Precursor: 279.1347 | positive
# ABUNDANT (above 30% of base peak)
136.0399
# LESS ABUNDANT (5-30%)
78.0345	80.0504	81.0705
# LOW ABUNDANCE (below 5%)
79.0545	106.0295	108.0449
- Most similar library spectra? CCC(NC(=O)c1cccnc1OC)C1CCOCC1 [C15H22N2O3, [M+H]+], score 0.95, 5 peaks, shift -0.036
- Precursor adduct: [M+H]+
- What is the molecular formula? C14H18N2O4
- Tentative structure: COc1ncccc1C(=O)NC1CCC(C(=O)O)CC1
- Instrument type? Bruker timsTOF Pro 2
- Which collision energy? 40 eV
- Collision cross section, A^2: 162.0
